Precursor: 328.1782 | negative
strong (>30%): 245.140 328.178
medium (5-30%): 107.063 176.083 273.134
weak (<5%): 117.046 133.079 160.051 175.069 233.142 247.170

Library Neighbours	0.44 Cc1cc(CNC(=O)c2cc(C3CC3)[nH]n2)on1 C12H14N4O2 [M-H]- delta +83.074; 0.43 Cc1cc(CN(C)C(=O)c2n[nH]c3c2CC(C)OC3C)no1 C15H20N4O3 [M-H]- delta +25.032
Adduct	[M-H]-
Candidate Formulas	C17H23N5O2 (+0.9 ppm), C16H28ClN3O2 (-4.6 ppm), C17H28FNO2S (+9.1 ppm); 26 CHNOPSFCl formulas within 10 ppm
Formula	C17H23N5O2
Rdbe	9
Groups	amide, tertiary amine, pyrazole, alkyne
Smiles	C#CCNC(=O)CN1CCCN(C(=O)c2n[nH]c3c2CCC3)CC1
Instrument	Bruker timsTOF Pro 2
Collision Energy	20/40/60 eV combined
Ccs	181.8
